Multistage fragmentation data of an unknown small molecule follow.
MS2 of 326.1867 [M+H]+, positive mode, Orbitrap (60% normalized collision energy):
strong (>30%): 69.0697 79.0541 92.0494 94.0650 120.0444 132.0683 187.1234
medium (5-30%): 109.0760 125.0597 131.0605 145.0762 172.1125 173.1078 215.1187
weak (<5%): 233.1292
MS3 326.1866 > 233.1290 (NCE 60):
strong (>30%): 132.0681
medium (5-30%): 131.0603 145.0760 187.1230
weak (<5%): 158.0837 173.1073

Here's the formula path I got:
C19H24N3O2+ -(C6H7N)-> C13H17N2O2+
Identify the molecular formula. C19H23N3O2
Structure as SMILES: Nc1ccccc1NC(=O)CCCCCC(=O)Nc1ccccc1
